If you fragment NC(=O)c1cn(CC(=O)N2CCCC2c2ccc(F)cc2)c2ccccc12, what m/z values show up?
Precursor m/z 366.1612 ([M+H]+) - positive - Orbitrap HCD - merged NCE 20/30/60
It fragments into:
| m/z | rel. int. |
|---|---|
| 109.0444 | 14 |
| 129.0695 | 2 |
| 130.0649 | 100 |
| 132.0806 | 8 |
| 144.0440 | 3 |
| 149.0760 | 17 |
| 173.0710 | 2 |
| 187.0866 | 5 |
| 201.0659 | 2 |
| 323.1555 | 31 |
| 349.1345 | 5 |
| 366.1608 | 6 |
